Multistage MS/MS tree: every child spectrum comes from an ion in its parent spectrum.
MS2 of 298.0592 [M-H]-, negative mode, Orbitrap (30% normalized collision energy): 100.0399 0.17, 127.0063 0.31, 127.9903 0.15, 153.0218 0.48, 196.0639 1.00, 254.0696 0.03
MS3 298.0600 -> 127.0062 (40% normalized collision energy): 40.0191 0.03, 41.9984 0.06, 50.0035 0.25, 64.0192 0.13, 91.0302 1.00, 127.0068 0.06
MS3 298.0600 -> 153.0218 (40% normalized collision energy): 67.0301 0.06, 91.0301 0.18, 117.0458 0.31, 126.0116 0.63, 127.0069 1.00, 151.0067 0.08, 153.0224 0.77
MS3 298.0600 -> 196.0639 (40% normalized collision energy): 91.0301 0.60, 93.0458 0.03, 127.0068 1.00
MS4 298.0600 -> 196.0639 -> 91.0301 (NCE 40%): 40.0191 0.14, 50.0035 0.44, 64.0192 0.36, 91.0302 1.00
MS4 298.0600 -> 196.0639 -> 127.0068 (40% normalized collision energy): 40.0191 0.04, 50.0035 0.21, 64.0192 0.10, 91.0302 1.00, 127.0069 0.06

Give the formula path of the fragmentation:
C12H13ClN3O4- -(C7H9NO4)-> C5H4ClN2-
C12H13ClN3O4- -(C5H7NO4)-> C7H6ClN2-
C12H13ClN3O4- -(C3H2O4)-> C9H11ClN3- -(C4H8ClN)-> C5H3N2-
C12H13ClN3O4- -(C3H2O4)-> C9H11ClN3- -(C4H7N)-> C5H4ClN2-
Q: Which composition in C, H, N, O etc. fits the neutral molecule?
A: C12H14ClN3O4
Q: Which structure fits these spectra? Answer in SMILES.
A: O=C(O)c1cnc(N2CCN(C(=O)CO)CC2)c(Cl)c1
